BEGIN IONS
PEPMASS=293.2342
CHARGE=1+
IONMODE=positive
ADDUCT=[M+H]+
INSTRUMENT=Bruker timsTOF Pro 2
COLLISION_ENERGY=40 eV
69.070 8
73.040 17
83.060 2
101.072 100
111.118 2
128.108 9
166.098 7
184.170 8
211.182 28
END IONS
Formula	C16H28N4O
Smiles	Cc1nccn1CCCNC(=O)NC(C)C1CCCCC1
